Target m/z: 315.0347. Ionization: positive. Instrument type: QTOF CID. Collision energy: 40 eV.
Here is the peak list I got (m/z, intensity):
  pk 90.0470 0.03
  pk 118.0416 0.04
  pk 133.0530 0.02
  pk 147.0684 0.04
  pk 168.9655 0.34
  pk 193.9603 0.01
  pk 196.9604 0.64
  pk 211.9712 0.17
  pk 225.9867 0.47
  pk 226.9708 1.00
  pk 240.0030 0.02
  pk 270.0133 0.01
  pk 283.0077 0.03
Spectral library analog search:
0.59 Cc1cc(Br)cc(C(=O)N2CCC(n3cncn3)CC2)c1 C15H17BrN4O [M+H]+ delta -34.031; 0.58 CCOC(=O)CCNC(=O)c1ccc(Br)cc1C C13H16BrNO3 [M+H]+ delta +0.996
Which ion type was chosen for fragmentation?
[M+H]+
Assigned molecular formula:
C12H15BrN2O3
Precursor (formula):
C12H16BrN2O3+
Identify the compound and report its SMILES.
COC(=O)c1ccc(Br)cc1CN(C)CC(N)=O
